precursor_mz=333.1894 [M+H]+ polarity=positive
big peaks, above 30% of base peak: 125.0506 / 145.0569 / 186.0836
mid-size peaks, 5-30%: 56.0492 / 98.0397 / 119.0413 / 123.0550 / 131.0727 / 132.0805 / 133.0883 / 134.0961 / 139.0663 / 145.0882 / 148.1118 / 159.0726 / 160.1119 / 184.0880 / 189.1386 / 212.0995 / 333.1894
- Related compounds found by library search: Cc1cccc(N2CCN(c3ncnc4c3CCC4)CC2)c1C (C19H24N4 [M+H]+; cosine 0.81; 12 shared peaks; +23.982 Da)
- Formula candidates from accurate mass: C17H29FO3S (-0.1 ppm), C18H22F2N4 (+2.6 ppm), C14H27F3O5 (+3.2 ppm), C8H20F4N10 (+3.8 ppm), C10H26F2N6O2S (+4.6 ppm); 15 CHNOPSFCl formulas within 5 ppm
- Anyone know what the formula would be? C18H22F2N4
- List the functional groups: aniline nitrogen, benzene ring, piperazine, pyrimidine
- Tentative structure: Cc1nc(C(F)F)cc(N2CCN(c3cccc(C)c3C)CC2)n1
- Instrument: Orbitrap ID-X
- Collision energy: NCE 60%
